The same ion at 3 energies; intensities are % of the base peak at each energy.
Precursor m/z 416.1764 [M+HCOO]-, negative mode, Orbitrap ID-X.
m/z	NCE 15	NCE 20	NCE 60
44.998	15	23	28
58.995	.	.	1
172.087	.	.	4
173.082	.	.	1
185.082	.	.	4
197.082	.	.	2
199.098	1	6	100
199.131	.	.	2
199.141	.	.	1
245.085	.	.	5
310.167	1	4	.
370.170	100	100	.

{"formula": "C19H25N5OS", "smiles": "O=C(Cn1ccnc1-c1ccnc(N2CCSCC2)c1)NC1CCCC1"}
